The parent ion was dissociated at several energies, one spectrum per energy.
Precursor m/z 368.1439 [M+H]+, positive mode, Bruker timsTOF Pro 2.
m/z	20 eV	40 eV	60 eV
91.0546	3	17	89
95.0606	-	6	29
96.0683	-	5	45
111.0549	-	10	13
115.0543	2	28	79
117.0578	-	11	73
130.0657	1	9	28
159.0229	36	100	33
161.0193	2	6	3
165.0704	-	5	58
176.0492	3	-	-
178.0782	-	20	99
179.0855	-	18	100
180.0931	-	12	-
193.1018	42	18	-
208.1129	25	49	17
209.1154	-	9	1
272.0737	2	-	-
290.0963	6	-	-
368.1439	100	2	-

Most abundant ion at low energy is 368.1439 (C20H22N3O2S+); at high energy it is 179.0855 (C14H11+).
- Top-ranked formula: C20H21N3O2S
- Structure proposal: Cc1nn(C)cc1S(=O)(=O)N1Cc2ccccc2C(c2ccccc2)C1
